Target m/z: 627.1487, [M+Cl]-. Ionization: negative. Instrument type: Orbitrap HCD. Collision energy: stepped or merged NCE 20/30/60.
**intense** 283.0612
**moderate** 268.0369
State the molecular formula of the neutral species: C28H32O14
Give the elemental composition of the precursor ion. C28H32ClO14-
MS2 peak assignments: 283.0612 C16H11O5-, 268.0369 C15H8O5-
What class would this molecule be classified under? Phenylpropanoids and polyketides > Flavonoids
Best-matching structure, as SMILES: COc1ccc(-c2cc(=O)c3c(O)cc(OC4OC(COC5OC(C)C(O)C(O)C5O)C(O)C(O)C4O)cc3o2)cc1
Annotated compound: Linarin
Occurrence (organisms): Buddleja officinalis, Cirsium japonicum, Chrysanthemum x morifolium, Buddleja globosa and others
